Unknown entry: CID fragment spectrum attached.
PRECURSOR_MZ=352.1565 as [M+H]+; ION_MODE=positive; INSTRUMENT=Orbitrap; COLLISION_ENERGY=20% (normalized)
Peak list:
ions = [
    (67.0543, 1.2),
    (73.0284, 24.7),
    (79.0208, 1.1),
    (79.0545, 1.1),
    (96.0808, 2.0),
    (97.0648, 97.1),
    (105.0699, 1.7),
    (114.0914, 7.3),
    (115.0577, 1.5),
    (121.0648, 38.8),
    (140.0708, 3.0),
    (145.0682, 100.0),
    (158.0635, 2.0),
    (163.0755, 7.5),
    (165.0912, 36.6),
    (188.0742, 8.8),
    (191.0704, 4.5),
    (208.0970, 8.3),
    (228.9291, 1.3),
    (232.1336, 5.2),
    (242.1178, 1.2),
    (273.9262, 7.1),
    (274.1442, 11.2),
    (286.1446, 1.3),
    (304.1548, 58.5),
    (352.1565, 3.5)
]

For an [M+H]+ ion, the uncharged species has mass 352.1565 - 1.0073 = 351.1492 Da.
Searched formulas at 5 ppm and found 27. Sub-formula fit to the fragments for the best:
C12H26N5O3PS -0.5 ppm, 83%
C11H22FN7O3S +1.0 ppm, 97%
C18H25NO4S -3.4 ppm, 98%
C16H24F3NO2S +3.5 ppm, 96%
C14H21N7O2S +4.2 ppm, 95%
Fragment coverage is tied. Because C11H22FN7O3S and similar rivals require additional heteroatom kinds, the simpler C18H25NO4S is chosen (-3.4 ppm; RDBE 7).
Which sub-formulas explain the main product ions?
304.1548 C17H22NO4+, loss of methanethiol (CH4S)
274.1442 C16H20NO3+, loss of C2H6OS
208.0970 C11H14NO3+, loss of C7H12OS
188.0742 C8H14NO2S+, loss of C10H12O2
165.0912 C10H13O2+, loss of C8H13NO2S
145.0682 C7H13OS+, loss of C11H13NO3
121.0648 C8H9O+, loss of C10H17NO3S
97.0648 C6H9O+, loss of C12H17NO3S
73.0284 C3H5O2+, loss of C15H21NO2S
Observed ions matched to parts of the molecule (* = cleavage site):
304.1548 *C1(CNC(=O)C2OCCOC2c2ccccc2)CCOCC1
208.0970 *NC(=O)C1OCCOC1c1ccccc1
188.0742 *C(=O)NCC1(SC)CCOCC1
165.0912 *C1OCCOC1c1ccccc1
Verdict: CSC1(CNC(=O)C2OCCOC2c2ccccc2)CCOCC1 (formula C18H25NO4S).
